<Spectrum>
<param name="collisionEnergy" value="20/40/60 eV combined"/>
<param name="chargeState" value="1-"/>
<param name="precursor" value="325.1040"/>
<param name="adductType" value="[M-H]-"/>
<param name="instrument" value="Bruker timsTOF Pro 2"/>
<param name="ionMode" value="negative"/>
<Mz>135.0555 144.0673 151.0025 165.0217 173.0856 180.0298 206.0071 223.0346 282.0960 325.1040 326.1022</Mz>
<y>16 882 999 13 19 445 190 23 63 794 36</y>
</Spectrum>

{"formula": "C15H19FN2O3S", "smiles": "COCCC(CO)NC(=O)NCc1cc2cc(F)ccc2s1"}
